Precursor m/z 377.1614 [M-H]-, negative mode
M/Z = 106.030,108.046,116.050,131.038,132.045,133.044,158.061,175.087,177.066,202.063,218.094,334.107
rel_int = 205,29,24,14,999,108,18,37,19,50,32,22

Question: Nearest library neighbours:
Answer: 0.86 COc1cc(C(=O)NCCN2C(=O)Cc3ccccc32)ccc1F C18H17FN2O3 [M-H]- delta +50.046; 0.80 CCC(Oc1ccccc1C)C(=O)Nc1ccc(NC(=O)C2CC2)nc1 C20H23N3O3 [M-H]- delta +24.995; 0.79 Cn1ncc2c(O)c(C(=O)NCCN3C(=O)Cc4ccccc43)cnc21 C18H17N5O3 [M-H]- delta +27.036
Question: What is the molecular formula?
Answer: C21H22N4O3
Question: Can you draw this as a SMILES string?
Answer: Cc1cc(C(=O)NCCN2C(=O)Cc3ccccc32)c2c(C(C)C)noc2n1
Question: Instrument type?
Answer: Bruker timsTOF Pro 2
Question: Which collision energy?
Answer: 40 eV
Question: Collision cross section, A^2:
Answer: 194.7
